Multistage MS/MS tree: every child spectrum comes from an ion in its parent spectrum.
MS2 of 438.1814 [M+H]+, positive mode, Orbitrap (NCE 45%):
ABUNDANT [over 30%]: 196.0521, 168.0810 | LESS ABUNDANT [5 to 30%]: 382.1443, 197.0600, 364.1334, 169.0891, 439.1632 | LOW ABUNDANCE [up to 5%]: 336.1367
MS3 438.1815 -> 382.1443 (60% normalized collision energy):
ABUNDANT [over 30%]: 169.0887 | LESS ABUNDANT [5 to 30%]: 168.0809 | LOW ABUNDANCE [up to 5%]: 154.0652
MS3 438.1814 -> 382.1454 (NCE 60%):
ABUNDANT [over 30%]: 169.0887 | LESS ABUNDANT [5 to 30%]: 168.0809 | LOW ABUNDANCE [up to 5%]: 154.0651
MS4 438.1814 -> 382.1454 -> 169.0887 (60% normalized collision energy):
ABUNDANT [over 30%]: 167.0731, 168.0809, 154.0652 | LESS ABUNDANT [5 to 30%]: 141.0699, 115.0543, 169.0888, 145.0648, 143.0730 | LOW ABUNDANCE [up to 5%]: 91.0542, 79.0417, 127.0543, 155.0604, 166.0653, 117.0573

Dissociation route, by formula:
C27H24N3O3+ -(C2H4N2)-> C25H20NO3+ -(C13H9O3)-> C12H11N+
Question: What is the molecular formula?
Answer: C27H23N3O3
Question: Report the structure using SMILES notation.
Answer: CN(Cc1cccc(-c2ccncc2)c1)C(=O)Oc1ccc(-c2ccc(C(N)=O)cc2)cc1
